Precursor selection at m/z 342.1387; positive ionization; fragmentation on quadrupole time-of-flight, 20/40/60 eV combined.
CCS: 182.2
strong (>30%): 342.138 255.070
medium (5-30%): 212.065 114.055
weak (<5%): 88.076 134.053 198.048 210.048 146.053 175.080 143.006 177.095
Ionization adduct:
[M+H]+
Which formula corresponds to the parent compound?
C16H21ClFN3O2
Resolved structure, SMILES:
CN1CCC(NC(=O)N2CCOCC2)C1c1ccc(Cl)c(F)c1
